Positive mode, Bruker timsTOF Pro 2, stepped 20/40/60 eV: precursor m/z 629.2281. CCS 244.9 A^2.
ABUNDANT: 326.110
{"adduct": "[2M+Na]+", "formula": "C13H16F3N3O2"}
